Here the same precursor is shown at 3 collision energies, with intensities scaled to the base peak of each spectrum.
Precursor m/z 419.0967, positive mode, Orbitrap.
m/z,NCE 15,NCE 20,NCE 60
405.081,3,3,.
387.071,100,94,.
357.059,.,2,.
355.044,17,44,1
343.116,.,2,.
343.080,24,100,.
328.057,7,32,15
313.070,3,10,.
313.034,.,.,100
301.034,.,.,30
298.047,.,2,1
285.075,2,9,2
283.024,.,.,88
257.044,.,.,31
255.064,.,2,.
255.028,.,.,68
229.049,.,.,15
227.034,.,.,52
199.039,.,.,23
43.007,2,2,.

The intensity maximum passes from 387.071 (C19H15O9+) at low energy to 313.034 (C16H9O7+) at high energy.
Name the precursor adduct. [M+H]+
Fragment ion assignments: 387.071 C19H15O9+; 355.044 C18H11O8+; 343.080 C18H15O7+; 328.057 C17H12O7+; 313.070 C17H13O6+; 313.034 C16H9O7+
Suggest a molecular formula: C20H18O10
Give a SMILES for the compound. O(C)c1cc(C(=O)OC)c(-c2c(C(=O)OC)cc(OC)c3c2OCO3)c2c1OCO2
Identify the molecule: Bifendate
